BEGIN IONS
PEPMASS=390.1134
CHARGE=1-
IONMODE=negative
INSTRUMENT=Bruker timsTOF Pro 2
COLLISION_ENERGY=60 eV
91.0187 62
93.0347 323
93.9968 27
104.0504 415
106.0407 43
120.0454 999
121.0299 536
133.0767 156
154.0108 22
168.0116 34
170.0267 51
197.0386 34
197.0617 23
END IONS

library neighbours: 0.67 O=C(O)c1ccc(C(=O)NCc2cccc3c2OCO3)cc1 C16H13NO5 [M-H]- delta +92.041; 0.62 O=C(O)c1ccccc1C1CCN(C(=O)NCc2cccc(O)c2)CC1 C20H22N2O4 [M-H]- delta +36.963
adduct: [M-H]-
candidate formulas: C18H21N3O5S (+1.2 ppm), C21H17F4NO2 (+2.9 ppm), C15H25N3O5S2 (-7.4 ppm), C11H22FN3O11 (-8.1 ppm), C21H23F2NS2 (-8.5 ppm); 134 CHNOPSFCl formulas within 10 ppm
formula: C18H21N3O5S
smiles: CNS(=O)(=O)c1ccc(CNC(=O)N(C)Cc2ccc3c(c2)OCO3)cc1
